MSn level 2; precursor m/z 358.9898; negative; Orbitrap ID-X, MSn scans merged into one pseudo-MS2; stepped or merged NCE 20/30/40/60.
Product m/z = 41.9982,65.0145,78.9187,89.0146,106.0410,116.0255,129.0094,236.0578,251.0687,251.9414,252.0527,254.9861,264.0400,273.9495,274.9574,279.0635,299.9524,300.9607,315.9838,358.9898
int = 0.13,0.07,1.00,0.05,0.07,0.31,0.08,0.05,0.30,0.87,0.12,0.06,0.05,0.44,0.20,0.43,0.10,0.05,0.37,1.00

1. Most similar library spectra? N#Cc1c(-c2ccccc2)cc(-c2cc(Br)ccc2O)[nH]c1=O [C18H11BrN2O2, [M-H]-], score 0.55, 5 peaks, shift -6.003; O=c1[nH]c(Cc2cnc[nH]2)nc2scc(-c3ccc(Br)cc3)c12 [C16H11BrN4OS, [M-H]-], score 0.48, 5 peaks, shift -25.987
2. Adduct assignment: [M-H]-
3. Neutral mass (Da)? 359.9970
4. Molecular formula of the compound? C13H9BrN6O2
5. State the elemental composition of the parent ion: C13H8BrN6O2-
6. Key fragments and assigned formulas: 279.0635 C13H7N6O2-; 251.0687 C12H7N6O-; 78.9187 Br-
7. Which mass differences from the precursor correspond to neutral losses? BrH (hydrogen bromide) to 279.0635
8. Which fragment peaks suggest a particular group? 78.9187 = bromide, 41.9982 = cyanate
9. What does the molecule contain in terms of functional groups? benzene ring; imidazole; pyrazole; aryl bromide
10. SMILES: Cn1cc(-c2noc(-c3cc(Br)cc4[nH]c(=O)[nH]c34)n2)cn1
